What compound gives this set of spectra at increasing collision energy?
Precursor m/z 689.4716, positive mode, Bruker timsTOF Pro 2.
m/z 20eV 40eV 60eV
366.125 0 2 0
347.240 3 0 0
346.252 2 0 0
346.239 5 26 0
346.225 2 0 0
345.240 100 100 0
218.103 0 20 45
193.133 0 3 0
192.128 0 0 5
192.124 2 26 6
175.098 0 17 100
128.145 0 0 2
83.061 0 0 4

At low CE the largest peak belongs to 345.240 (C18H29N6O+); by high CE, 175.098 (C9H11N4+) is largest.
Adduct	[2M+H]+
Fragments	345.240 C18H29N6O+, 218.103 C10H12N5O+, 192.124 C9H14N5+, 175.098 C9H11N4+
Formula	C18H28N6O
Smiles	Cn1ccnc1C(NC(=O)NC1(C)C(C)(C)C1(C)C)c1nccn1C
Name	1-[bis(1-methyl-1H-imidazol-2-yl)methyl]-3-(1,2,2,3,3-pentamethylcyclopropyl)urea
